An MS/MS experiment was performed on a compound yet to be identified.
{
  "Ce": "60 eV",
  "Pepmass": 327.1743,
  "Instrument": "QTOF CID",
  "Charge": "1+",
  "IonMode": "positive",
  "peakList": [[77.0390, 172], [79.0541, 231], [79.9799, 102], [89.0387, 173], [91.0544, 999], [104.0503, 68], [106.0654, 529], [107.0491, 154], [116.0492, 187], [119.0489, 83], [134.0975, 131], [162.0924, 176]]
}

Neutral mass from [M+H]+: 327.1743 - 1.0073 = 326.1670 Da.
Note: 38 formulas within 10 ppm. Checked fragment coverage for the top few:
C16H24ClFN4 -1.0 ppm, 97%
C16H26N2O3S +1.9 ppm, 100%
C13H22N6O4 -9.9 ppm, 97%
With C16H26N2O3S, the peak at m/z 79.9799 becomes H2NO2S+; with C13H22N6O4 it stays unassigned.
C16H26N2O3S was retained as the molecular formula: +1.9 ppm, RDBE 5, best fragment agreement.
Major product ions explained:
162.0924 C10H12NO+, loss of C6H15NO2S
106.0654 C7H8N+, loss of C9H19NO3S
91.0544 C7H7+, loss of C9H20N2O3S; benzyl/tropylium
89.0387 C7H5+, loss of C9H22N2O3S
79.0541 C6H7+, loss of C10H20N2O3S
Candidate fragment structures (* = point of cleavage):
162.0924 *c1ccc(CC(=O)N(*)CC)cc1
91.0544 *Cc1ccc(*)cc1
89.0387 *Cc1ccc(*)cc1
79.0541 *c1ccc(*)cc1
Spectrum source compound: CCC(CC)CN(CC)C(=O)Cc1ccc(S(N)(=O)=O)cc1, C16H26N2O3S.
